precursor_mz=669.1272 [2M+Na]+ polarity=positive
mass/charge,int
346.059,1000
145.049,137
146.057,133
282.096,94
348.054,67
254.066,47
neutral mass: 323.0688
formula: C12H13N5O4S
smiles: Cc1cccc([N+](=O)[O-])c1S(=O)(=O)N1CCCn2ncnc21
instrument: Bruker timsTOF Pro 2
collision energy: 40 eV
ccs: 236.9
